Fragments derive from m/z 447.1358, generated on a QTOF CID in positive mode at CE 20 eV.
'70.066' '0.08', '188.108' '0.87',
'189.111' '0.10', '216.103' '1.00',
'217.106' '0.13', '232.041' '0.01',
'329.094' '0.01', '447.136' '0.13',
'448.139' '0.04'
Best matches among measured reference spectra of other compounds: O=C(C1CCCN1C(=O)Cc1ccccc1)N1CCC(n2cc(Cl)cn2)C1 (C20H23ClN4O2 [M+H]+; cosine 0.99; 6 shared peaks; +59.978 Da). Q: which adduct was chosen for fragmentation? [M+H]+. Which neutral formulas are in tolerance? C22H24Cl2N4O2 (+2.0 ppm), C16H26F3N2O5PS (+7.4 ppm), C16H28Cl2F4O5 (+7.9 ppm); 298 CHNOPSFCl formulas within 10 ppm. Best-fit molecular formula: C22H24Cl2N4O2. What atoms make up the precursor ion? C22H25Cl2N4O2+. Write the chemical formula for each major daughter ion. 216.103 C13H14NO2+, 188.108 C12H14NO+, 70.066 C4H8N+. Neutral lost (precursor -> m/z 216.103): C9H11Cl2N3. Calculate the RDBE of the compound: 12. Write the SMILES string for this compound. O=C(C1CCCN1C(=O)Cc1ccccc1)N1CCN(c2ncc(Cl)cc2Cl)CC1. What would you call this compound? 1-{2-[4-(3,5-dichloropyridin-2-yl)piperazine-1-carbonyl]pyrrolidin-1-yl}-2-phenylethan-1-one.
